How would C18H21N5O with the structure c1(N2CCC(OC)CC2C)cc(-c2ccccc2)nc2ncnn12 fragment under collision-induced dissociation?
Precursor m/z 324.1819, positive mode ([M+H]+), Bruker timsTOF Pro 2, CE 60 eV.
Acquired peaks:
low abundance [<5%]: [77.039 101.039 104.050 115.055 116.050 142.053 197.083 212.095]
less abundant [5-30%]: [155.061 169.066 170.072 171.068 182.074 195.068]
abundant [>30%]: [128.050 224.094]
